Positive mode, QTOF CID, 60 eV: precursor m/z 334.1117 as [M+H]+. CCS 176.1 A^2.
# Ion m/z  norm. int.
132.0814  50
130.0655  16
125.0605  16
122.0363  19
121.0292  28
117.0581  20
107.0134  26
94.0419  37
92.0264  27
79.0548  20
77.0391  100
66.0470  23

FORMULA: C17H19NO4S
NAME: 2-(3,4-dimethoxybenzenesulfonyl)-1,2,3,4-tetrahydroisoquinoline
SMILES: O=S(=O)(c1ccc(OC)c(OC)c1)N1CCc2ccccc2C1
